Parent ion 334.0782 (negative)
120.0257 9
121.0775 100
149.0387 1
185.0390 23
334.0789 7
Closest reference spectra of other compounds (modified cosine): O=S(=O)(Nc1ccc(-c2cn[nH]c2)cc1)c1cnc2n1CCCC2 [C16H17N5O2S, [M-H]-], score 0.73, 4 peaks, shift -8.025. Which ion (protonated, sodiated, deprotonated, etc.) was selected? [M-H]-. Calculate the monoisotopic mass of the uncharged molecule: 335.0852. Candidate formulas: C14H14FN5O2S (+0.8 ppm), C12H16F2N3O4P (+2.5 ppm), C8H16F3N5O4S (-6.1 ppm), C9H20F2N3O4PS (-7.6 ppm); 78 CHNOPSFCl formulas within 10 ppm. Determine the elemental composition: C14H14FN5O2S. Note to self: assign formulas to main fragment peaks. 185.0390 C7H9N2O2S-; 121.0775 C7H9N2-; 120.0257 C7H3FN-. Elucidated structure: Cn1nc(C2CC2)cc1S(=O)(=O)Nc1n[nH]c2cccc(F)c12. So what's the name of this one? 3-cyclopropyl-N-(4-fluoro-1H-indazol-3-yl)-1-methyl-1H-pyrazole-5-sulfonamide. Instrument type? Bruker timsTOF Pro 2. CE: 40 eV. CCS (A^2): 173.6.
